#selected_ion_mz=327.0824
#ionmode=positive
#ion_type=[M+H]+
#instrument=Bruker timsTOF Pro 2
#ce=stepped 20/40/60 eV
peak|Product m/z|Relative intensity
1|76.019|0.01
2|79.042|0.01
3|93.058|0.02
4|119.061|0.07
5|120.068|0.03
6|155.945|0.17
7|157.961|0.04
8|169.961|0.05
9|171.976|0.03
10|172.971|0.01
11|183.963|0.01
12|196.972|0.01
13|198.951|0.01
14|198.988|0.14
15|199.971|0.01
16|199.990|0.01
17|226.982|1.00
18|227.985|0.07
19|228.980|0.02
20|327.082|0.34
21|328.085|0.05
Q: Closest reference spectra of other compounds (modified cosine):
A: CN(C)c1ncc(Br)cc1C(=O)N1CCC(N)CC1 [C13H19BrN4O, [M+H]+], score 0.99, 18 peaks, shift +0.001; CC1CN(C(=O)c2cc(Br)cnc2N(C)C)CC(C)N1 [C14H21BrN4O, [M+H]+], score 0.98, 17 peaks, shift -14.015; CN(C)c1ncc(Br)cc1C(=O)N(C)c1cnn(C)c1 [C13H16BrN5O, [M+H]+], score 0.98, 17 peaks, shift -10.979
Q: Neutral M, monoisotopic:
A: 326.0742
Q: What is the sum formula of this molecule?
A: C13H19BrN4O
Q: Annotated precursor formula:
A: C13H20BrN4O+
Q: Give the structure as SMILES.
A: CN(C)c1ncc(Br)cc1C(=O)N1CCC(CN)C1
